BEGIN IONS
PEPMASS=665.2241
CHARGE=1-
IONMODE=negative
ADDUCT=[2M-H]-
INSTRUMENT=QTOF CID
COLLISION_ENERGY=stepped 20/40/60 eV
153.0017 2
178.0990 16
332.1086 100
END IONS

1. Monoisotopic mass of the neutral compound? 333.1147
2. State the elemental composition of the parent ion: C32H37N6O6S2-
3. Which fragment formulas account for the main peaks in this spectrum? 178.0990 C9H12N3O-
4. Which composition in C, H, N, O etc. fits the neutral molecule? C16H19N3O3S
5. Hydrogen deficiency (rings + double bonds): 9
6. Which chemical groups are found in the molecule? carboxylic acid, amide, thiophene, pyrazole
7. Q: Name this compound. 3-[(1-cyclopentyl-1H-pyrazol-5-yl)formamido]-3-(thiophen-2-yl)propanoic acid
8. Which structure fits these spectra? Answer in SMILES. O=C(O)CC(NC(=O)c1ccnn1C1CCCC1)c1cccs1
